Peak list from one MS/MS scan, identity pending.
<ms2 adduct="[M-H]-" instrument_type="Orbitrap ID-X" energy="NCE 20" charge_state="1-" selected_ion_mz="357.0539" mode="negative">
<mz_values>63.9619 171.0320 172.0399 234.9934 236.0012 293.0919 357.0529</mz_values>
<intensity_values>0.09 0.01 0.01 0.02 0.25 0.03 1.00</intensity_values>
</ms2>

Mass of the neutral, [M-H]- basis: 357.0539 + 1.0073 = 358.0612 Da
Mass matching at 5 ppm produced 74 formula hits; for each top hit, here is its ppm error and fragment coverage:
C11H15N6O4PS -0.4 ppm, 100%
C12H15ClN6O3S -0.9 ppm, 100%
C17H14N2O5S -3.3 ppm, 100%
Equal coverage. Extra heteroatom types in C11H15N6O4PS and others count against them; C17H14N2O5S stands (-3.3 ppm, RDBE 12).
With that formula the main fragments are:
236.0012 C10H6NO4S-, loss of C7H7NO
63.9619 O2S-, loss of C17H13N2O3
Conclusion: Calmagite, C17H14N2O5S, Cc1ccc(O)c(N=Nc2c(O)cc(S(=O)(=O)O)c3ccccc23)c1.
Name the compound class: Naphthalenes / Naphthalene sulfonic acids and derivatives
